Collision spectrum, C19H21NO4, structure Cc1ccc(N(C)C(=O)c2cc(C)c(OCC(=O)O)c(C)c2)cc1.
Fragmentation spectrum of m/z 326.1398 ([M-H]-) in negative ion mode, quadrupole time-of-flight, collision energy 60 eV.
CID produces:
# ProductMz | height | Ion
91.0554 | 4 | C7H7-
107.0511 | 4 | 
118.0662 | 19 | C8H8N-
119.0499 | 4 | C8H7O-
120.0582 | 100 | C8H8O-
120.0820 | 81 | C8H10N-
148.0535 | 10 | C9H8O2-
149.0614 | 49 | C9H9O2-
252.1040 | 9 | C16H14NO2-
CCS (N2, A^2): 173.2
